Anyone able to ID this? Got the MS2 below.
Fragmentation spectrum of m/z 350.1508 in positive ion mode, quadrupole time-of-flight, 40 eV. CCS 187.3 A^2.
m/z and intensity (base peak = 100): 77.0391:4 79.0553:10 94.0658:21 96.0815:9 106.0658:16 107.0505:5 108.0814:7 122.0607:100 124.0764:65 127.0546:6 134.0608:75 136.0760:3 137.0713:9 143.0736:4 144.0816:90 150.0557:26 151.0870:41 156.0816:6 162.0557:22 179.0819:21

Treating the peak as [M+H]+ leaves a neutral of 350.1508 - 1.0073 = 349.1435 Da.
Q: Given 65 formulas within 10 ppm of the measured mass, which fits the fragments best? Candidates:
C17H20FN3O4 -0.7 ppm, 98%
C11H21FN7O3P +2.2 ppm, 98%
C20H19N3O3 +2.5 ppm, 97%
C10H17F2N9O3 +3.7 ppm, 98%
C14H20N7O2P +5.5 ppm, 99%
Parsimony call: C20H19N3O3 (+2.5 ppm, RDBE 13) beats C14H20N7O2P, which covers the fragments equally but needs more heteroatom kinds.
Given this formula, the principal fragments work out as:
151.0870 C8H11N2O+, loss of C12H9NO2
144.0816 C10H10N+, loss of C10H10N2O3
134.0608 C8H8NO+, loss of C12H12N2O2
124.0764 C7H10NO+, loss of C13H10N2O2
122.0607 C7H8NO+, loss of C13H12N2O2
So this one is N-(naphthalen-1-yl)-2-[(4,5,6,7-tetrahydro-1,2-benzoxazol-3-yl)formamido]acetamide, C20H19N3O3, with SMILES n1oc2c(c1C(=O)NCC(=O)Nc1cccc3ccccc13)CCCC2.
